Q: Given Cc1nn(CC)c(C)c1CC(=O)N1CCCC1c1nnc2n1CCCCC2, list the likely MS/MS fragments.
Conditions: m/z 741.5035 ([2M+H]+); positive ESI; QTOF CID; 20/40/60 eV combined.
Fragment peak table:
m/z|Relative
371.256|1.00
138.103|0.10
207.161|0.07
137.108|0.05
165.103|0.04
CCS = 267.0
